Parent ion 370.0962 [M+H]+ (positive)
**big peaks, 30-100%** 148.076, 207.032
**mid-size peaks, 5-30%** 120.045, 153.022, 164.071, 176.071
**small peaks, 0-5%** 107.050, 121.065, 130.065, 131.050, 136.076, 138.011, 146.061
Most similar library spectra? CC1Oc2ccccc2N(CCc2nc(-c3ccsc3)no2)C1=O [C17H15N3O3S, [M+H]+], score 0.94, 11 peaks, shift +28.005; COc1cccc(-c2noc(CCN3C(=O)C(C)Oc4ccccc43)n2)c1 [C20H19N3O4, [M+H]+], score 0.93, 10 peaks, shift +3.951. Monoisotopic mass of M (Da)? 369.0880. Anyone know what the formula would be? C19H16ClN3O3. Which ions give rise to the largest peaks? 207.032 C10H8ClN2O+, 148.076 C9H10NO+, 120.045 C7H6NO+. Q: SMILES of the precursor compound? c1ccc(-c2noc(CCN3C(=O)C(C)Oc4ccccc43)n2)c(Cl)c1. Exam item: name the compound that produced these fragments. 4-{2-[3-(2-chlorophenyl)-1,2,4-oxadiazol-5-yl]ethyl}-2-methyl-3,4-dihydro-2H-1,4-benzoxazin-3-one. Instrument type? Bruker timsTOF Pro 2. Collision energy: 40 eV. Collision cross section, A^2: 181.8.
